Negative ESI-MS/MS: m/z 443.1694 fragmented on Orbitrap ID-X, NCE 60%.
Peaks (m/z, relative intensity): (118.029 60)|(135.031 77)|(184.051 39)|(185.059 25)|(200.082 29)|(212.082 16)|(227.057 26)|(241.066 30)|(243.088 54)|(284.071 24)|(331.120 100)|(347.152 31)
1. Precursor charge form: [M-H]-
2. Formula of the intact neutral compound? C23H23F3N4O2
3. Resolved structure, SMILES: COc1ccc(C2CC(C(F)(F)F)n3ncc(C(=O)NCCc4ccccc4)c3N2)cc1
